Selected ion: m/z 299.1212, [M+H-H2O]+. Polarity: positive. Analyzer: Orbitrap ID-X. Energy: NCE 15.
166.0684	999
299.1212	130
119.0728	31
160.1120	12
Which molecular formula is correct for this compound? C17H20N2O2S. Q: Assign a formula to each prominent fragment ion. 166.0684 C9H12NS+; 119.0728 C8H9N+. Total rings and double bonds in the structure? 9. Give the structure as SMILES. CSc1ccc(C(O)CNC(=O)Nc2ccccc2C)cc1.
